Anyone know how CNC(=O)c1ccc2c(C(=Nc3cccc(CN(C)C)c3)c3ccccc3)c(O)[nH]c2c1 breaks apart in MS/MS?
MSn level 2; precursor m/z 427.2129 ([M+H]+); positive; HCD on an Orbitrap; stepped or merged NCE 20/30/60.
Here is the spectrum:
382.1549:100 325.1333:65 427.2128:56 194.0962:18 219.0918:17 297.1387:17 310.1105:16 58.0285:14
